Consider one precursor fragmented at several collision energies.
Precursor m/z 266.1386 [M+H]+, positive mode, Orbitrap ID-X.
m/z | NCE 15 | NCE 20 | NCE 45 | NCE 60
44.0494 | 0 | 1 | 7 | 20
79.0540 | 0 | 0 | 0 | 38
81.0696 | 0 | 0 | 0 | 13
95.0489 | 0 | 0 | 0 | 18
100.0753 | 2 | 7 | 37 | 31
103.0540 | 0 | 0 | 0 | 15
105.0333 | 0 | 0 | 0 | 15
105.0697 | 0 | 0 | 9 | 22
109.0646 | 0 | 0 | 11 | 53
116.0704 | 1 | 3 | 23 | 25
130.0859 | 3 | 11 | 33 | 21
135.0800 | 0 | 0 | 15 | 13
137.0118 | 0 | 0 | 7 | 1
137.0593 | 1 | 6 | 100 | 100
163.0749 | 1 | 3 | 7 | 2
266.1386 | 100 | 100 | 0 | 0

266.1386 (C14H20NO4+) is most intense at low collision energy but is overtaken by 137.0593 (C8H9O2+) at high collision energy.
Question: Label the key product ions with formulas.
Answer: 137.0593 C8H9O2+; 135.0800 C9H11O+; 130.0859 C6H12NO2+; 116.0704 C5H10NO2+; 109.0646 C7H9O+; 105.0697 C8H9+; 105.0333 C7H5O+; 103.0540 C8H7+
Question: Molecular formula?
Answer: C14H19NO4
Question: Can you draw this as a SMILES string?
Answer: COc1ccc2c(c1)CC(CN1CC(O)C(O)C1)O2
